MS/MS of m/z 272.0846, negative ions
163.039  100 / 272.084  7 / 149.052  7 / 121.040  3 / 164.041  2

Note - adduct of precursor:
[M-H]-
Empirical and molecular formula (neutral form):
C14H12FN3O2
For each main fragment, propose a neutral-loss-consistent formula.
163.039 C7H5N3O2-
Structure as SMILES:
Cc1occc1-c1nnc(NCc2ccc(F)cc2)o1
Known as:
N-[(4-fluorophenyl)methyl]-5-(2-methylfuran-3-yl)-1,3,4-oxadiazol-2-amine
Instrument:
Bruker timsTOF Pro 2
Energy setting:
20/40/60 eV combined
Collision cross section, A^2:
166.6
